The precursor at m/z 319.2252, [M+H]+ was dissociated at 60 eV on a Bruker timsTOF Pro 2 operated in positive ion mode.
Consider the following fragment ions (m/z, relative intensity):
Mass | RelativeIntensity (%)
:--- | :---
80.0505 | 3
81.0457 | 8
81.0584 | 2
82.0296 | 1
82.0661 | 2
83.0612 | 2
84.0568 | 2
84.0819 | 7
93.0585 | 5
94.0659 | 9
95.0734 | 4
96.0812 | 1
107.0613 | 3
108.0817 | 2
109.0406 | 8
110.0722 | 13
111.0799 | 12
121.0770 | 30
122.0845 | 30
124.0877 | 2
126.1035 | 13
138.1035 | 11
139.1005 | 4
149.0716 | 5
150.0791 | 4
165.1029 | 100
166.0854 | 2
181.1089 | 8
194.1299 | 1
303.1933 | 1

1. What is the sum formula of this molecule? C16H26N6O
2. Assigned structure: CC(C)c1nnc(CNC(=O)c2cc(C(C)(C)C)nn2C)n1C
